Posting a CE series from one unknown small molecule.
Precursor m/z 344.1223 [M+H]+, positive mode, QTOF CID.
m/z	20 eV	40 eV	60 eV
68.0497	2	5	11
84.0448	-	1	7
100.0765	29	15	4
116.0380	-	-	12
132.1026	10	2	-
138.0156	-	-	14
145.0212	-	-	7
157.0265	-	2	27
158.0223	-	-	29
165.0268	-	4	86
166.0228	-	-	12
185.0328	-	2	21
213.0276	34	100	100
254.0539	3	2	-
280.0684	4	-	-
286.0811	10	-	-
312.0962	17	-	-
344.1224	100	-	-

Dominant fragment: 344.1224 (C15H17F3N3O3+) at low energy, 213.0276 (C9H4F3N2O+) at high energy.
{"fragments": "312.0962 C14H13F3N3O2+, 213.0276 C9H4F3N2O+, 185.0328 C8H4F3N2+, 132.1026 C6H14NO2+, 100.0765 C5H10NO+, 68.0497 C4H6N+", "formula": "C15H16F3N3O3", "name": "3-[(3R,4S)-3,4-dimethoxypyrrolidine-1-carbonyl]-5-(trifluoromethyl)-1H-indazole", "smiles": "COC1CN(C(=O)c2n[nH]c3ccc(C(F)(F)F)cc23)CC1OC"}
